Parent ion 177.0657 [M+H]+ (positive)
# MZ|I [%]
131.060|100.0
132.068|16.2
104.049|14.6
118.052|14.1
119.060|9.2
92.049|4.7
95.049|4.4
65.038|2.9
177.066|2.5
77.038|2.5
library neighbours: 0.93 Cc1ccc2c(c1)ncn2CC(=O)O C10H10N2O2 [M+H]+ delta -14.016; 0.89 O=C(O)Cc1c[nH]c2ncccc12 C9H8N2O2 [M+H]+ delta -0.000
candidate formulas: C9H8N2O2 (-0.9 ppm), C4H9ClN6 (+4.0 ppm)
formula: C9H8N2O2
precursor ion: C9H9N2O2+
neutral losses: CH2O2 (formic acid (or H2O + CO)) to 131.060
diagnostic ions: 77.038 = phenyl
smiles: O=C(O)Cn1cnc2ccccc21
instrument: Orbitrap ID-X
collision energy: NCE 60
